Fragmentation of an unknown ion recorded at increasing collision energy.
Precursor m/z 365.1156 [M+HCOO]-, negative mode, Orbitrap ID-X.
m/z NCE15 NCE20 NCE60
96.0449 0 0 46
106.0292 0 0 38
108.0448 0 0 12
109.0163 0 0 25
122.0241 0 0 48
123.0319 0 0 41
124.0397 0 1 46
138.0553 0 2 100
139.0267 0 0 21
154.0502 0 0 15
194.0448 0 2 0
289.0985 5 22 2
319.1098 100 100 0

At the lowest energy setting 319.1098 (C16H16FN2O4-) is the base peak; at the highest, 138.0553 (C7H8NO2-) is.
Question: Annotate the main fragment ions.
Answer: 319.1098 C16H16FN2O4-, 289.0985 C15H14FN2O3-, 154.0502 C7H8NO3-, 139.0267 C6H5NO3-, 138.0553 C7H8NO2-, 124.0397 C6H6NO2-, 123.0319 C6H5NO2-, 122.0241 C6H4NO2-
Question: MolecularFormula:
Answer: C16H17FN2O4
Question: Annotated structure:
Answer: COc1cn(CC(=O)NCc2ccc(F)cc2)c(CO)cc1=O
